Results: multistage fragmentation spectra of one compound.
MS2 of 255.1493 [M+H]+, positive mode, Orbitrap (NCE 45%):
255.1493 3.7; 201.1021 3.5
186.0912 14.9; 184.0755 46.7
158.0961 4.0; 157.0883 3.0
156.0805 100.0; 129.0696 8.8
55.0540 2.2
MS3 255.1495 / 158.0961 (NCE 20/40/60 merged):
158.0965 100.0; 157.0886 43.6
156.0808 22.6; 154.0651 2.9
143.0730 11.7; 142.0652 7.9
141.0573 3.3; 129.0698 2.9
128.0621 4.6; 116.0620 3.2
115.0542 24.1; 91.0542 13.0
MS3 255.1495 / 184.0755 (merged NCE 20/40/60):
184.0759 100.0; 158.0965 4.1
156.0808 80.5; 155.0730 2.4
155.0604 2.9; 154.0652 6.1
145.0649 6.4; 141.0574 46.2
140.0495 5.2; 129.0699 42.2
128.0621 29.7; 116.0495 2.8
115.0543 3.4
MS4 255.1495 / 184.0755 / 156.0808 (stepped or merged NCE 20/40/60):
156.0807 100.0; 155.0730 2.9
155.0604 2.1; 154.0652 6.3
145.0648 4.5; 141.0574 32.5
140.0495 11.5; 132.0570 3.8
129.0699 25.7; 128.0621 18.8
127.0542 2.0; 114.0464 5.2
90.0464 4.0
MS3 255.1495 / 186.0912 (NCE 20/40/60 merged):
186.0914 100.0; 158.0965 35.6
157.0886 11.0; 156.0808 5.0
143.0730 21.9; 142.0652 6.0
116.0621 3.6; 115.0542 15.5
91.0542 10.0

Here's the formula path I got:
C16H19N2O+, minus C5H7NO gives C11H12N+
C16H19N2O+, minus C4H9N gives C12H10NO+, minus CO gives C11H10N+
C16H19N2O+, minus C4H7N gives C12H12NO+
Based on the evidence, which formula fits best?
C16H18N2O
Please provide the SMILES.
c1cc(C)cc2cc(C(=O)NCC3CC3)c(C)nc12
